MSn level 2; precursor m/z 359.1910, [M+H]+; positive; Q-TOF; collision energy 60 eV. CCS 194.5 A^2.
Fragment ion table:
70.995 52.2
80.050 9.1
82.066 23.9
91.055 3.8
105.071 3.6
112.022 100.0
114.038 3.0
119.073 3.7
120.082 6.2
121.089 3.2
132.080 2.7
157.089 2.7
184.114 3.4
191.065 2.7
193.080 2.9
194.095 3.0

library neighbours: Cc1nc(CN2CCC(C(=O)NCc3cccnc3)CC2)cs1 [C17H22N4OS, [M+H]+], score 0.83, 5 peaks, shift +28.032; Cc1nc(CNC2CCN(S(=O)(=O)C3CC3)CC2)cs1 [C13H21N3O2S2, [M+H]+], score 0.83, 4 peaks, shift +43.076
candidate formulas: C16H24F6N2 (-1.8 ppm), C19H26N4OS (+2.8 ppm), C15H32ClFN2O2S (-5.5 ppm), C14H26F4N4S (+6.4 ppm), C19H23FN4O2 (+9.0 ppm); 54 CHNOPSFCl formulas within 10 ppm
formula: C19H26N4OS
diagnostic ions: 91.055 = benzyl/tropylium
smiles: Cc1cc(CN)cc(NC(=O)C2CCN(Cc3csc(C)n3)CC2)c1
name: N-[3-(aminomethyl)-5-methylphenyl]-1-[(2-methyl-1,3-thiazol-4-yl)methyl]piperidine-4-carboxamide
